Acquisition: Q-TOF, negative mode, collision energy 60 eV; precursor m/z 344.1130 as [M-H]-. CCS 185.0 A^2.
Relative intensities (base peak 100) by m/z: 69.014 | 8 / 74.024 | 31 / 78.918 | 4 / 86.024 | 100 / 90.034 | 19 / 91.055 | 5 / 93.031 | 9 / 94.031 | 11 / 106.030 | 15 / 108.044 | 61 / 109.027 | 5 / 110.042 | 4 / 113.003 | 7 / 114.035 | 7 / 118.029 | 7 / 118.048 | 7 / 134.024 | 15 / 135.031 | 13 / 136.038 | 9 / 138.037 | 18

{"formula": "C16H18F3NO4", "smiles": "O=C(O)C1CN(C(=O)COCCc2ccccc2)CC1C(F)(F)F"}
